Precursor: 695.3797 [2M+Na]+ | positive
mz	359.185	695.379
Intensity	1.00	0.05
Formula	C20H24N4O
Precursor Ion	C40H48N8NaO2+
Instrument	Bruker timsTOF Pro 2
Collision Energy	20 eV
Ccs	254.1
